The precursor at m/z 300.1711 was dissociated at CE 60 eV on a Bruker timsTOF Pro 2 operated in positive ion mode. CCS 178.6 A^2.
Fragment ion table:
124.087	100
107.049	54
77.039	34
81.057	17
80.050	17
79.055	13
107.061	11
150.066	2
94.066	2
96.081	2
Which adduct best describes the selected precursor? [M+H]+. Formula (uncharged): C17H21N3O2. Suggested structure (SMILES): Cc1cc(NC(=O)Cc2cccc(OC(C)C)c2)nnc1C.
